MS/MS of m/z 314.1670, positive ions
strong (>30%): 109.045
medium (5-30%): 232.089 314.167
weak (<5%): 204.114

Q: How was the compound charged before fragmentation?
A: [M+H]+
Q: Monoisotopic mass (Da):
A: 313.1590
Q: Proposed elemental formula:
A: C18H20FN3O
Q: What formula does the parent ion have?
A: C18H21FN3O+
Q: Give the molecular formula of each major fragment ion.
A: 232.089 C12H11FN3O+, 109.045 C7H6F+
Q: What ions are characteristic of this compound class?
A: 109.045 = fluorobenzyl
Q: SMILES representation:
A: O=C(c1cnccn1)N(Cc1ccccc1F)C1CCCCC1
Q: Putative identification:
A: N-cyclohexyl-N-[(2-fluorophenyl)methyl]pyrazine-2-carboxamide
Q: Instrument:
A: Bruker timsTOF Pro 2
Q: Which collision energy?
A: 20 eV
Q: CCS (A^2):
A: 168.2
